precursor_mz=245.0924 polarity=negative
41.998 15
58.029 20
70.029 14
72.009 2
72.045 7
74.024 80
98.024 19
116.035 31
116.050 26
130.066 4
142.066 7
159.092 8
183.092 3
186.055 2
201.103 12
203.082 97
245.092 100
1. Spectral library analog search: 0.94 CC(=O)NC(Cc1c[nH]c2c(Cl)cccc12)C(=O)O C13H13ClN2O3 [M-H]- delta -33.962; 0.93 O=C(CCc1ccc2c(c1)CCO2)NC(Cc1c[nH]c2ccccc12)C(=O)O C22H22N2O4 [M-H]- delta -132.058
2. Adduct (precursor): [M-H]-
3. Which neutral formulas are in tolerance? C9H18F3O2P (+0.1 ppm), C8H15ClN6O (+0.4 ppm), C10H18ClF3O (-0.6 ppm), C13H14N2O3 (-3.1 ppm), C5H16ClFN6O2 (-4.3 ppm); 9 CHNOPSFCl formulas within 5 ppm
4. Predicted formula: C13H14N2O3
5. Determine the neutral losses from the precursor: C2H2O (ketene) to 203.082
6. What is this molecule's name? N-Acetyl-DL-tryptophan
7. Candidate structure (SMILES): CC(=O)NC(Cc1c[nH]c2ccccc12)C(=O)O
8. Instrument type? Orbitrap ID-X
9. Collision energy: stepped or merged NCE 20/30/60
